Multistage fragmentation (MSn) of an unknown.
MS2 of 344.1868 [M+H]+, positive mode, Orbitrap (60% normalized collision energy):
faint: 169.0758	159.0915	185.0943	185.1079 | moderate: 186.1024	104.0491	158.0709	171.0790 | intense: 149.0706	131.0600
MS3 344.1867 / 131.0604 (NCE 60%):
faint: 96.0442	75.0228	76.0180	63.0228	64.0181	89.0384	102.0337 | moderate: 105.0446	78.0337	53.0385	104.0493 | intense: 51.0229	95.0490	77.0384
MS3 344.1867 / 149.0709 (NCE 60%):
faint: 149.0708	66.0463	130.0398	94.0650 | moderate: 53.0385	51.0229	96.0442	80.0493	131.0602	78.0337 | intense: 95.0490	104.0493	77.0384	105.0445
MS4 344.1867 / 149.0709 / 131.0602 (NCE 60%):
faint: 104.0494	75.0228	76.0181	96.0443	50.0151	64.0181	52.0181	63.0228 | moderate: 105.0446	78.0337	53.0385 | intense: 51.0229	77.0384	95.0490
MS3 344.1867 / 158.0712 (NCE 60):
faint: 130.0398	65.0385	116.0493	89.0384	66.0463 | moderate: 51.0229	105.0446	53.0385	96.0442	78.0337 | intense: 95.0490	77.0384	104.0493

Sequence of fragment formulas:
C21H22N5+, minus C13H15N3 gives C8H7N2+
C21H22N5+, minus C12H14N2 gives C9H8N3+
- Chemical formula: C21H21N5
- Molecular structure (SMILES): c1cccc2nc(C3CC3)n(C3CN(c4nc(C)cc(C)c4C#N)C3)c12
